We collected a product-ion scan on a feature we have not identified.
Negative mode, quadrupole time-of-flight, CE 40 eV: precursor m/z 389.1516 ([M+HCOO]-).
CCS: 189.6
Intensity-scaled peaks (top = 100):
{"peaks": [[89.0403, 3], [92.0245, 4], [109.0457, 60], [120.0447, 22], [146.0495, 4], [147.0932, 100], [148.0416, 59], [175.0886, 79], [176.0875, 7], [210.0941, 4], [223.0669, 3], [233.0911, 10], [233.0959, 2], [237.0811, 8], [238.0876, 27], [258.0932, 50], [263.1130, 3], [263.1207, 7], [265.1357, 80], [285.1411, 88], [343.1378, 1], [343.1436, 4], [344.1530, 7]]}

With [M+HCOO]- as the ion type, we get M = 389.1516 - 44.9982 = 344.1534.
64 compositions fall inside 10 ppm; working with C19H21FN2O3 (-0.6 ppm; RDBE 10).
Interpretation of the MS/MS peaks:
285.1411 C17H18FN2O-, loss of C3H4O4
258.0932 C15H13FNO2-, loss of C5H9NO3
238.0876 C15H12NO2-, loss of C5H10FNO3
147.0932 C9H11N2-, loss of C11H11FO5
109.0457 C7H6F-, loss of C13H16N2O5
Fragmentation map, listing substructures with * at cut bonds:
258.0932 *Oc1cccc(CNC(=O)c2cc(C)ccc2F)c1
238.0876 *Oc1cccc(CNC(=O)c2cc(C)ccc2*)c1
109.0457 *c1cc(C)ccc1F
It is N-({3-[(ethylcarbamoyl)methoxy]phenyl}methyl)-2-fluoro-5-methylbenzamide, C19H21FN2O3; SMILES string Cc1ccc(F)c(C(=O)NCc2cccc(OCC(=O)NCC)c2)c1.
